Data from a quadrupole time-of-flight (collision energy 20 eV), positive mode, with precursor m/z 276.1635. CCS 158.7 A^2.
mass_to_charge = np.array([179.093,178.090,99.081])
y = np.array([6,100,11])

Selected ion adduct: [M+H]+
Which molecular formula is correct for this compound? C13H25NO3S
Precursor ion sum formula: C13H26NO3S+
Best-matching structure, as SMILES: CC(CS(C)(=O)=O)N(C(=O)CC(C)(C)C)C1CC1
